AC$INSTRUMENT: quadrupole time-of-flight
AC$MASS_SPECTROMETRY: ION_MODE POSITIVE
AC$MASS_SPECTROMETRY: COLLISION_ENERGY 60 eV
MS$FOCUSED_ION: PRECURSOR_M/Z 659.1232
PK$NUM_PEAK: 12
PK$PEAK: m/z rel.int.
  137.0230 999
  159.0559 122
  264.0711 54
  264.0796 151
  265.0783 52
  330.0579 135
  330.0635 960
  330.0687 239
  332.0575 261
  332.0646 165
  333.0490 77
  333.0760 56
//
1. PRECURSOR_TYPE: [2M+H]+
2. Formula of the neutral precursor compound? C16H12ClN3O3
3. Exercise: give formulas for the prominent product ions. 330.0635 C16H13ClN3O3+; 159.0559 C9H7N2O+
4. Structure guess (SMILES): Cn1cnc2cc(C(=O)Nc3cc4c(cc3Cl)OCO4)ccc21
